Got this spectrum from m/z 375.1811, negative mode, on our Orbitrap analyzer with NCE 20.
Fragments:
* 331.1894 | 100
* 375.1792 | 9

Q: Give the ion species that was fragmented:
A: [M-H]-
Q: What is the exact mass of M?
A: 376.1886
Q: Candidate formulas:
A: C21H28O6 (-0.6 ppm), C12H30FN4O6P (-0.9 ppm), C19H28ClF3N2 (-2.5 ppm), C14H25FN6O5 (+3.5 ppm); 34 CHNOPSFCl formulas within 5 ppm
Q: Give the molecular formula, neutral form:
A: C21H28O6
Q: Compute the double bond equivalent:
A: 8
Q: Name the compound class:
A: Organoheterocyclic compounds > Naphthopyrans
Q: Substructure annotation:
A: carboxylic acid, alcohol
Q: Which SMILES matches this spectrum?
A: CC12CCC(O)C(C)(C)C1CCC1(C)Oc3oc(C(=O)O)cc(=O)c3CC12
